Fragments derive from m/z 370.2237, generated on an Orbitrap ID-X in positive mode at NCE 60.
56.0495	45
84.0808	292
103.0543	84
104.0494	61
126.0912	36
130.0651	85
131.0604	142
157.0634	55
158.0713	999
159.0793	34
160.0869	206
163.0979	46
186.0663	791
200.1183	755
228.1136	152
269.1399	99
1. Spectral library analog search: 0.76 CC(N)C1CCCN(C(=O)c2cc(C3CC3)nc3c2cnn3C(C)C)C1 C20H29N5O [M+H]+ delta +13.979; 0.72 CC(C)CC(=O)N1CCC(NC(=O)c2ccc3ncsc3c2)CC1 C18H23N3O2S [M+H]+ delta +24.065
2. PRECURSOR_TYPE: [M+H]+
3. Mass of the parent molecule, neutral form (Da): 369.2165
4. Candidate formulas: C20H27N5O2 (-0.1 ppm), C16H32FNO7 (+0.4 ppm), C17H36FNO2S2 (-2.0 ppm), C15H30F3N5S (-2.6 ppm); 16 CHNOPSFCl formulas within 5 ppm
5. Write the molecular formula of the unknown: C20H27N5O2
6. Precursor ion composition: C20H28N5O2+
7. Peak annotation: 200.1183 C12H14N3+, 186.0663 C10H8N3O+, 160.0869 C9H10N3+, 158.0713 C9H8N3+, 84.0808 C5H10N+
8. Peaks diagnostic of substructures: 84.0808 = tetrahydropyridinium (piperidine type)
9. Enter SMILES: CC(=O)NC1CCCN(C(=O)c2cc(C3CC3)nc3c2cnn3C(C)C)C1
